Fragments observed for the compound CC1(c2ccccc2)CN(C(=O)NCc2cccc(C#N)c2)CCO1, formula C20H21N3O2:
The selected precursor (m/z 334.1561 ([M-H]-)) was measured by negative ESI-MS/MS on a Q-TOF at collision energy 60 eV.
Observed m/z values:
77.041,53%  102.035,100%  103.056,6%  118.068,3%  119.050,94%  130.067,3%  131.053,5%  133.066,49%  142.065,2%  144.078,3%  146.099,13%
